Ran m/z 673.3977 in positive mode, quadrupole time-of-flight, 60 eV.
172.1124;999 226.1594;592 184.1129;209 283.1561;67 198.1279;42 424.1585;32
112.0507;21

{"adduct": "[2M+H]+", "formula": "C20H24N4O", "rdbe": "11", "groups": "amide; benzene ring; indole; pyrazole", "smiles": "Cc1ccc2c(CCNC(=O)c3ccnn3C3CCC3)cn(C)c2c1"}
